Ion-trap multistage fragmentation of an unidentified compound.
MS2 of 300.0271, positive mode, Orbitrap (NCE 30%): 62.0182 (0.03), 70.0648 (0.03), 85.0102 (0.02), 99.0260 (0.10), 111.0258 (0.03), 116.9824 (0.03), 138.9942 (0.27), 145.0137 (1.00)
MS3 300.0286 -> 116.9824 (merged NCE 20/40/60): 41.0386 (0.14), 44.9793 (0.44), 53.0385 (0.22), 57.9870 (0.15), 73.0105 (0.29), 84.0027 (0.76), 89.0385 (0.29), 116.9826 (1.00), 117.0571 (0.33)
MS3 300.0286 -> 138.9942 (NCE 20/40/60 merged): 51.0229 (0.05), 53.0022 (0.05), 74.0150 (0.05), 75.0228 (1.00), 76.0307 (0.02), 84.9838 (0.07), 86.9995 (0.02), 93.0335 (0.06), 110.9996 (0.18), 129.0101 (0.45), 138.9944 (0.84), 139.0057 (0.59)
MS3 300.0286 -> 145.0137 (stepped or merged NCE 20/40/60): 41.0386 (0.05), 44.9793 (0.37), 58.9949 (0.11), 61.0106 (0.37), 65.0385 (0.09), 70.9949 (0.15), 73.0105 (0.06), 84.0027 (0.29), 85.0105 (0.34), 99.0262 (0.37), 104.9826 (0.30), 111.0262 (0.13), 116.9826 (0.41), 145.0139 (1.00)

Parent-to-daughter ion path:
C13H15ClNOS2+ -(C9H10ClNO)-> C4H5S2+
C13H15ClNOS2+ -(C6H11NS2)-> C7H4ClO+
C13H15ClNOS2+ -(C7H6ClNO)-> C6H9S2+
Adduct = [M+H-H2O]+
Formula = C13H16ClNO2S2
Smiles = O=C(NCC1(O)CSCCSC1)c1cccc(Cl)c1
Name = 3-Chloro-N-[(6-hydroxy-1,4-dithiepan-6-yl)methyl]benzamide
